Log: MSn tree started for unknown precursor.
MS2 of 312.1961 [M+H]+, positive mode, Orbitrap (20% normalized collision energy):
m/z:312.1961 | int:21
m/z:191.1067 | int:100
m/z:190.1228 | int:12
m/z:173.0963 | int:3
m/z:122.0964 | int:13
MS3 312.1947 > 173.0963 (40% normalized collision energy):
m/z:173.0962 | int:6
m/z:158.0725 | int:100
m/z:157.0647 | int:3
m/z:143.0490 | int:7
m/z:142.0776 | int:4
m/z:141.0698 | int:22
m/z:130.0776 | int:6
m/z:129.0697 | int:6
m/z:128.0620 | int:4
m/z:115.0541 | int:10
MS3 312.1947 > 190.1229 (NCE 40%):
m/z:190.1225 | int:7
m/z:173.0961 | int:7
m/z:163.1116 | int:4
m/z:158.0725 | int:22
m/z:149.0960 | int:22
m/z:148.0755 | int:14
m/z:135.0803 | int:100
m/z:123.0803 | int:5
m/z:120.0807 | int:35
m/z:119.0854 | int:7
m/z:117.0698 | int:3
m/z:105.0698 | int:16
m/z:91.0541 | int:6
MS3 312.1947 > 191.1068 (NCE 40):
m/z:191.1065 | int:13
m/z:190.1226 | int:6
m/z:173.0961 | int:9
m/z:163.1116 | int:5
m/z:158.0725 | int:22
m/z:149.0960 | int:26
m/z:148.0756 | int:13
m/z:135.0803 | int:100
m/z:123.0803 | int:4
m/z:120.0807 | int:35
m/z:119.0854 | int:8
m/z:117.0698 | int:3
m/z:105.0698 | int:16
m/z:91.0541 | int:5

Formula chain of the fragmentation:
C20H26NO2+ -(C8H13NO)-> C12H13O+
C20H26NO2+ -(C8H10O)-> C12H16NO+
C20H26NO2+ -(C8H11N)-> C12H15O2+
What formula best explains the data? C20H25NO2
Annotation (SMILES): C(CCC(=O)Nc1cc(C)ccc1C)c1ccc(OC)c(C)c1
